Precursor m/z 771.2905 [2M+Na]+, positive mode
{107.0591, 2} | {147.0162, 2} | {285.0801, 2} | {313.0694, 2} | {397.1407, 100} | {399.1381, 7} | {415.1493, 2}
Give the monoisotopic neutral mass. 374.1510. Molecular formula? C19H23ClN4O2. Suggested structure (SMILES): CC(C)c1noc(CCC(=O)N2CCN(C3CC3)c3ccc(Cl)cc32)n1. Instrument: Bruker timsTOF Pro 2. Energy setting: 60 eV. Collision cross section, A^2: 254.4.
